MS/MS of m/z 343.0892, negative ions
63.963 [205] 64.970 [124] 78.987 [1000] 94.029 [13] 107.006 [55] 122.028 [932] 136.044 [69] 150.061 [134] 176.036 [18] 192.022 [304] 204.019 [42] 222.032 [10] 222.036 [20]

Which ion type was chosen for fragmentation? [M-H]-. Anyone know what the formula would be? C15H21ClN2O3S. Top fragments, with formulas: 192.022 C10H7ClNO-, 150.061 C5H12NO2S-, 136.044 C4H10NO2S-, 122.028 C3H8NO2S-, 107.006 C2H5NO2S-, 78.987 CH3O2S-, 64.970 HO2S-, 63.963 O2S-. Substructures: amide; sulfonamide; benzene ring; aryl chloride. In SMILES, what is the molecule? CCN(CC)S(=O)(=O)CC(=O)NC1CC1c1cccc(Cl)c1. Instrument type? Bruker timsTOF Pro 2. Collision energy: 40 eV. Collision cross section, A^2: 182.3.
